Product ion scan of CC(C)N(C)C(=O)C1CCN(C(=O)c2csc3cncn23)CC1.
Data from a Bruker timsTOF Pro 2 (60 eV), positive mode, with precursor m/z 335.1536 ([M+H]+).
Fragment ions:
mz  intensity  Ion
82.0656  0.19  C5H8N+
95.9907  0.58
98.0063  0.62
123.0016  1.00  C5H3N2S+
126.0014  0.17
138.0248  0.15
150.9969  0.65  C6H3N2OS+
180.0230  0.15  C7H6N3OS+
